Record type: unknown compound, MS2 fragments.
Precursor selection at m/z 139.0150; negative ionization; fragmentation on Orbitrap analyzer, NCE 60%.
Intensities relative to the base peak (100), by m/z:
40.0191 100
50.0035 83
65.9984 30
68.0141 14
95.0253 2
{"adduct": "[M-H]-", "neutral_mass": "140.0222", "precursor_ion": "C5H3N2O3-", "formula": "C5H4N2O3", "rdbe": "5", "groups": "carboxylic acid", "smiles": "O=C(O)c1n[nH]ccc1=O"}
